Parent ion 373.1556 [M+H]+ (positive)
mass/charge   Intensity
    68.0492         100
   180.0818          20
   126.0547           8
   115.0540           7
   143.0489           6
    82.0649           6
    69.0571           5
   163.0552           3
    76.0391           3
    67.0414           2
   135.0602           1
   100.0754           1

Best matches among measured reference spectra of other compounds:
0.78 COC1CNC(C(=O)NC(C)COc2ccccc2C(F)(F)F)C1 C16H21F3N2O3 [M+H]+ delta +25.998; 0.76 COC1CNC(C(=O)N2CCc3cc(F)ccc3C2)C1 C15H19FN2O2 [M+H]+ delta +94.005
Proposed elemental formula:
C20H21FN2O4
What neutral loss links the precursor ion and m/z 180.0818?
C10H11NO3
Annotated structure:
O=C(OC)C1CC(Oc2ccccc2F)CN1C(=O)Nc1cccc(C)c1
MS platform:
Orbitrap ID-X
Which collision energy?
60% (normalized)
